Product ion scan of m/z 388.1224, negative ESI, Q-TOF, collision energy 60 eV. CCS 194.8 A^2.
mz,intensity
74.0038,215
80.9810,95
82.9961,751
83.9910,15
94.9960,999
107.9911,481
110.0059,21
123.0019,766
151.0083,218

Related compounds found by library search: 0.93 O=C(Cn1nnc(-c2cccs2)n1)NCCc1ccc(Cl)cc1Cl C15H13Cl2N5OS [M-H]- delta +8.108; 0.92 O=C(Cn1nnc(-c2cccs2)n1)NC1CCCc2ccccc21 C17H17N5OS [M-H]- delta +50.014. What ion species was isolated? [M-H]-. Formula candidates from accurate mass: C21H19N5OS (-3.5 ppm), C18H22F3NO3S (+6.2 ppm), C16H14F3N9 (-7.1 ppm), C19H26Cl2FNO2 (-7.2 ppm), C17H19N5O6 (-9.9 ppm); 116 CHNOPSFCl formulas within 10 ppm. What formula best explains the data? C21H19N5OS. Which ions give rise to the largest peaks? 151.0083 C5H3N4S-, 82.9961 C4H3S-, 80.9810 C4HS-. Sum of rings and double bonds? 15. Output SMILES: c1ccccc1C(Cc1ccccc1)NC(=O)Cn1nnc(-c2cccs2)n1.
